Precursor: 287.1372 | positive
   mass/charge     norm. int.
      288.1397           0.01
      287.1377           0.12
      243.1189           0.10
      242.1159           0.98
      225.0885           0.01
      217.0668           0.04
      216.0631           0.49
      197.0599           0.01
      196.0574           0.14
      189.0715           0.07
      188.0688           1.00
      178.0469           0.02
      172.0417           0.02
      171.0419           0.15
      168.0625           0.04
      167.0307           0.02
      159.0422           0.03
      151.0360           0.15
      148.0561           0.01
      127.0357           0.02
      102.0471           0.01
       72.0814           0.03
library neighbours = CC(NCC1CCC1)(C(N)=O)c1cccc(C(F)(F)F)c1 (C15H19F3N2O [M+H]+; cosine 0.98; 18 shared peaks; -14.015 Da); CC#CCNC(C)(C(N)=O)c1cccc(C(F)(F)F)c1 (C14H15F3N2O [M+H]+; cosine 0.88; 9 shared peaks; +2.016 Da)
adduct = [M+H]+
formula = C14H17F3N2O
neutral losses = CH3NO (formamide (or NH3 + CO)) to 242.1159
groups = amide; secondary amine; benzene ring; trifluoromethyl
smiles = C=C(C)CNC(C)(C(N)=O)c1cccc(C(F)(F)F)c1
instrument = Bruker timsTOF Pro 2
collision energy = 20/40/60 eV combined
